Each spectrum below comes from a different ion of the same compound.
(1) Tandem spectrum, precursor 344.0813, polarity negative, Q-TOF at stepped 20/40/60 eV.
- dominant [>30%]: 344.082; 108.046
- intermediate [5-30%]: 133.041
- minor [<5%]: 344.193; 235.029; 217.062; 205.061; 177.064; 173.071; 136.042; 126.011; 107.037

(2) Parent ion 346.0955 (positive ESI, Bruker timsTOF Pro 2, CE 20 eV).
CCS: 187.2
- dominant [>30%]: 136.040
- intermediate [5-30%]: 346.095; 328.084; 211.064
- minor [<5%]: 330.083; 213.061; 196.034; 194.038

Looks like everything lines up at 345.0886 from 344.0813 as [M-H]-; 345.0882 from 346.0955 as [M+H]+ neutral.
Elemental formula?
C17H16ClN3O3
Fragment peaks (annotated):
from the [M+H]+ precursor, 328.084 C17H15ClN3O2+; 211.064 C10H12ClN2O+; 194.038 C10H9ClNO+; 136.040 C7H6NO2+
Identify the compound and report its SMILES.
Cc1cc(=O)[nH]cc1C(=O)NC1CCN(c2ccccc2Cl)C1=O
